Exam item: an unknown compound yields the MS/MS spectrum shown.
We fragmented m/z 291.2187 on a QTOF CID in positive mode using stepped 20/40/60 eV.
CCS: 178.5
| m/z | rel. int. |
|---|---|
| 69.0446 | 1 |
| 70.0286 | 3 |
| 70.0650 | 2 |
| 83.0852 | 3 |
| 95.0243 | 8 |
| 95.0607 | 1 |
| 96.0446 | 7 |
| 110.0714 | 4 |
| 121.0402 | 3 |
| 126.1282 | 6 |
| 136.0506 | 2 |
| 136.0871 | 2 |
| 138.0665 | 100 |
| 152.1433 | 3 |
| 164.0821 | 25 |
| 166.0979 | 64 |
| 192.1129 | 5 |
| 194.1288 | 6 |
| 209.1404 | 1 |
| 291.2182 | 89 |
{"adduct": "[M+H]+", "formula": "C16H26N4O", "groups": "tertiary amine, aniline nitrogen, piperazine, pyrimidine", "smiles": "CCOc1ccnc(N2CCN(CC3CCCC3)CC2)n1"}
